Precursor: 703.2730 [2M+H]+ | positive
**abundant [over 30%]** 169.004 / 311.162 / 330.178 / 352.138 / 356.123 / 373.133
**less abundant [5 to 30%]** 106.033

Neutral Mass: 351.1331
Formula: C18H17N5O3
Smiles: O=C(c1ccccc1)N1CCC(Cn2c(-c3cnccn3)noc2=O)C1
Instrument: Bruker timsTOF Pro 2
Collision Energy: 20/40/60 eV combined
Ccs: 247.4
